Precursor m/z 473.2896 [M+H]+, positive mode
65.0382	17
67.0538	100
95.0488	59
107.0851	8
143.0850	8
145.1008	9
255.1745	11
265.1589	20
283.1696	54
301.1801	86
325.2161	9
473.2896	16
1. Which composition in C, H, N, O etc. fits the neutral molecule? C28H40O6
2. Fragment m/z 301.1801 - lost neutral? C9H16O3
3. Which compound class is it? Lipids and lipid-like molecules / Steroids and steroid derivatives
4. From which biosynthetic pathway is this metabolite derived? Terpenoids > Steroids
5. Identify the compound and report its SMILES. CC12CCC3C(CC4OC45C(O)CCC(=O)C35C)C1CCC2C(C)C1CC(C)=C(CO)C(=O)O1
6. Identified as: Dihydrowithaferin A
7. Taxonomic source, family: Solanaceae
8. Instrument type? Orbitrap ID-X
9. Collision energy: NCE 20/30/60 merged
